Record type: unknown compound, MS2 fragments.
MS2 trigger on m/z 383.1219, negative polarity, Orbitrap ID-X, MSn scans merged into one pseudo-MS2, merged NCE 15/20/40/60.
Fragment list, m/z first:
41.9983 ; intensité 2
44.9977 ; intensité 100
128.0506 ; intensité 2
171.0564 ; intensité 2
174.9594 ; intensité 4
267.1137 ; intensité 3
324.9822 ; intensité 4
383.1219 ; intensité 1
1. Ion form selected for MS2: [M+HCOO]-
2. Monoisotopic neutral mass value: 338.1242
3. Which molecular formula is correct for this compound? C17H17F3N2O2
4. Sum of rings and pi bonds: 9
5. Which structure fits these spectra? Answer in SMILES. O=C(c1cnc2ccccc2c1)N1CCCC(O)(C(F)(F)F)CC1
